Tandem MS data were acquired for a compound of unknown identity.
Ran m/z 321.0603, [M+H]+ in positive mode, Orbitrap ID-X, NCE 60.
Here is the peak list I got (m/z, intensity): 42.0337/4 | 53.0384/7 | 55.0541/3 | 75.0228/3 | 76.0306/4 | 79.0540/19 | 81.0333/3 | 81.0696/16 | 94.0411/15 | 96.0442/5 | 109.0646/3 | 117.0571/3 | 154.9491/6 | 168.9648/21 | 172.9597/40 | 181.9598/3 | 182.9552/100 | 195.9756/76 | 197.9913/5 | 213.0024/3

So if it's [M+H]+, the molecule itself is 321.0603 - 1.0073 = 320.0530 Da.
Elemental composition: C15H17BrN2O, +1.9 ppm, RDBE 8.
Main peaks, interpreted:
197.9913 C8H9BrN+, loss of C7H9NO
195.9756 C8H7BrN+, loss of C7H11NO
154.9491 C6H4Br+, loss of C9H14N2O
94.0411 C6H6O+, loss of C9H12BrN2
81.0696 C6H9+, loss of C9H9BrN2O
79.0540 C6H7+, loss of C9H11BrN2O
53.0384 C4H5+, loss of C11H13BrN2O
Everything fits CC(=NNC(=O)C1CC12CCC2)c1ccc(Br)cc1, a C15H17BrN2O molecule.
